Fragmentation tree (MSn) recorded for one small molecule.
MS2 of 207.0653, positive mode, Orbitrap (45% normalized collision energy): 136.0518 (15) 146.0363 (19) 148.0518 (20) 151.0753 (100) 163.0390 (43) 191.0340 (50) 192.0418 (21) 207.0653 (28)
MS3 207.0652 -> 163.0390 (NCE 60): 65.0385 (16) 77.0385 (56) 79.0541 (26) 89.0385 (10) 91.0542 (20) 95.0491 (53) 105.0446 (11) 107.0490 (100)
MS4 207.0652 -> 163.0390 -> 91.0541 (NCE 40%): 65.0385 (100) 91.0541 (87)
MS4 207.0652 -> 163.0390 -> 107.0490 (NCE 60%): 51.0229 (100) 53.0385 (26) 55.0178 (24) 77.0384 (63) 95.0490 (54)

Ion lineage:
C11H11O4+ -(C2H4O)-> C9H7O3+ -(C2O2)-> C7H7O+
1. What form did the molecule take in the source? [M+H]+
2. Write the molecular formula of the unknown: C11H10O4
3. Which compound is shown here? Scoparone
4. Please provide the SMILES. COc1cc2ccc(=O)oc2cc1OC
5. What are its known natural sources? Artemisia capillaris, Artemisia scoparia, Zanthoxylum nitidum, Citrus reticulata and 72 more
